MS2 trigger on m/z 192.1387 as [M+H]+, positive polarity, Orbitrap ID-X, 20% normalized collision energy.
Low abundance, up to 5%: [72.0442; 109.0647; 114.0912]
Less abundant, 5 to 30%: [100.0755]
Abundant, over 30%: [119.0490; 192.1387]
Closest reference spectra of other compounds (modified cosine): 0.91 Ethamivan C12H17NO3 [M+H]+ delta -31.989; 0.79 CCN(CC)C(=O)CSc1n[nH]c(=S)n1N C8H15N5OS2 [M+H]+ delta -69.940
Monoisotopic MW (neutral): 191.1310
Provide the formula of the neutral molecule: C12H17NO
Losses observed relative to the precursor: C4H11N (diethylamine) to 119.0490
What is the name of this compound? Diethyltoluamide
Annotated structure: CCN(CC)C(=O)c1cccc(C)c1
